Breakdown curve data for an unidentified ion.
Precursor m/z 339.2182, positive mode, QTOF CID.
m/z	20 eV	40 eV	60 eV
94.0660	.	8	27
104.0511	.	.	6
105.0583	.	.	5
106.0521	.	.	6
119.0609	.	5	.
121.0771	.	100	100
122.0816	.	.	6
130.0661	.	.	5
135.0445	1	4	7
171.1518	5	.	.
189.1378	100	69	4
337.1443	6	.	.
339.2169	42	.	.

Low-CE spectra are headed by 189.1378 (C12H17N2+); high-CE spectra are headed by 121.0771 (C7H9N2+).
Q: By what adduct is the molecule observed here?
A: [M+H]+
Q: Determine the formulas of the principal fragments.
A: 189.1378 C12H17N2+; 121.0771 C7H9N2+; 94.0660 C6H8N+
Q: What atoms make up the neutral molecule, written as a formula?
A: C20H26N4O
Q: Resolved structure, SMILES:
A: C1CCC(n2cc3c(n2)C(NC(=O)CCc2cccnc2)CCC3)C1
